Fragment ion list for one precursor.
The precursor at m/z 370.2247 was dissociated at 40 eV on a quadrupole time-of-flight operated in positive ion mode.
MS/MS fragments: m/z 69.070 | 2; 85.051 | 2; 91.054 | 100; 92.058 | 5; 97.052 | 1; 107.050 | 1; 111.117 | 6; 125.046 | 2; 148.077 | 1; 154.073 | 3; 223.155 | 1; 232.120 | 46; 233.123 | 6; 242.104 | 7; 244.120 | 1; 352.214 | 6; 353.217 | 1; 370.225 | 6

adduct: [M+H]+
formula: C20H27N5O2
smiles: CC1(C)CCCC(C(=O)Nc2ncn(CC(=O)NCc3ccccc3)n2)C1
name: N-{1-[(benzylcarbamoyl)methyl]-1H-1,2,4-triazol-3-yl}-3,3-dimethylcyclohexane-1-carboxamide
